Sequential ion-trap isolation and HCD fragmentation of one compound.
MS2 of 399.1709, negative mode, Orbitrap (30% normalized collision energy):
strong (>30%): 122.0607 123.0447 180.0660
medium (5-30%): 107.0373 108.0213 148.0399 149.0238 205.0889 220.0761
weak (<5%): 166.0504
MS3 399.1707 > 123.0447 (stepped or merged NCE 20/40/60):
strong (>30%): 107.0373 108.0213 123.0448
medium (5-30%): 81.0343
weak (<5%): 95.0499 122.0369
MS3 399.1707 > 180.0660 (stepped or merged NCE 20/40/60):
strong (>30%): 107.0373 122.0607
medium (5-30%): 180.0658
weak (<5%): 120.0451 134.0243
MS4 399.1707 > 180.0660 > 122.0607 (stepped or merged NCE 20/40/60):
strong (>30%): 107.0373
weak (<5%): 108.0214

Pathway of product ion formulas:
C25H23N2O3- -(C18H16N2O)-> C7H7O2-
C25H23N2O3- -(C16H13N)-> C9H10NO3- -(C2H2O2)-> C7H8NO-
Anyone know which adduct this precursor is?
[M-H]-
Assigned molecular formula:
C25H24N2O3
Connectivity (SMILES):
COc1ccccc1OCC(=O)NCC(c1ccccc1)c1c[nH]c2ccccc12
